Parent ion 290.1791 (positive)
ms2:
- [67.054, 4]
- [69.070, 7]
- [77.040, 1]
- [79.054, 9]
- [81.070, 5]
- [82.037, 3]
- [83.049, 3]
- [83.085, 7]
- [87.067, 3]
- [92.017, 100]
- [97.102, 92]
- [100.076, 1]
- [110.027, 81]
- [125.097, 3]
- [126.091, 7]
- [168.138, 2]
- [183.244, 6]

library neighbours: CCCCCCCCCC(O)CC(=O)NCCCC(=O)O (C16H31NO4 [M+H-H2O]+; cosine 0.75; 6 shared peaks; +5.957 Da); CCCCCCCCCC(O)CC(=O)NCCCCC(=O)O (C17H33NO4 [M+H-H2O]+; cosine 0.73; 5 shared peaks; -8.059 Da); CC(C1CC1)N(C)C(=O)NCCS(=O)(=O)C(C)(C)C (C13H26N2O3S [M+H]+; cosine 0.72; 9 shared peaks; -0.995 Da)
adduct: [M+H]+
formula: C14H27NO3S
precursor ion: C14H28NO3S+
fragments: 126.091 C7H12NO+, 110.027 C2H8NO2S+, 97.102 C7H13+, 92.017 C2H6NOS+, 83.085 C6H11+, 81.070 C6H9+, 79.054 C6H7+, 69.070 C5H9+
smiles: CC(C)(C)S(=O)(=O)CCNC(=O)CC1CCCCC1
name: 2-cyclohexyl-N-[2-(2-methylpropane-2-sulfonyl)ethyl]acetamide
instrument: Bruker timsTOF Pro 2
collision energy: 60 eV
ccs: 170.6
